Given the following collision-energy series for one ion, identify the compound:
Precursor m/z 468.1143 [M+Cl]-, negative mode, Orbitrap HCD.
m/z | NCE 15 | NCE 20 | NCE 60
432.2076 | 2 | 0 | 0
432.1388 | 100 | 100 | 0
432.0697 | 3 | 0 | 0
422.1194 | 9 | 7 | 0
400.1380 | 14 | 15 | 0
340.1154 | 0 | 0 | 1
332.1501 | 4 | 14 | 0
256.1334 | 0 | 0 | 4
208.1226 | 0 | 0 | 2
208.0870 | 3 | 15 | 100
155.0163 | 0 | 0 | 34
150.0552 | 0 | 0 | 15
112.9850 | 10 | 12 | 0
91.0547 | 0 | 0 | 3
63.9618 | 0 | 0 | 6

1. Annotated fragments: 432.1388 C24H22N3O3S-
2. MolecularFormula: C24H23N3O3S
3. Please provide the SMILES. Cc1ccc(S(=O)(=O)CCCC(=O)Nc2ccccc2-c2nc3ccccc3[nH]2)cc1
